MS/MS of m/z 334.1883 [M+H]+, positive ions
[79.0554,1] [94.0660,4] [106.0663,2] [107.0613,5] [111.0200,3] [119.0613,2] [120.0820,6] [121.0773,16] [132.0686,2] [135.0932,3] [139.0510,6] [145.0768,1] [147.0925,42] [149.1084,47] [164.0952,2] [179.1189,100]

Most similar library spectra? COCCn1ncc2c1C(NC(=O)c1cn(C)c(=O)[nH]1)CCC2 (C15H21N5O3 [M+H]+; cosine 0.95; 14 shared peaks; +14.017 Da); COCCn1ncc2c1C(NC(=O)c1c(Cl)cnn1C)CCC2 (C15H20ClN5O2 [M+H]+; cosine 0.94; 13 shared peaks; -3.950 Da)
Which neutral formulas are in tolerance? C14H28N3O4P (-2.2 ppm), C16H23N5O3 (+2.8 ppm), C14H20FN9 (-4.6 ppm), C11H21F2N9O (-8.1 ppm), C21H23N3O (-9.3 ppm); 22 CHNOPSFCl formulas within 10 ppm
Give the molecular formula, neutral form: C16H23N5O3
Write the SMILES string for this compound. C1CCC(NC(=O)c2cc(OCC)[nH]n2)c2c1cnn2CCOC
So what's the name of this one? 5-ethoxy-N-[1-(2-methoxyethyl)-4,5,6,7-tetrahydro-1H-indazol-7-yl]-1H-pyrazole-3-carboxamide
Instrument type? Bruker timsTOF Pro 2
Which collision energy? 40 eV
CCS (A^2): 184.7
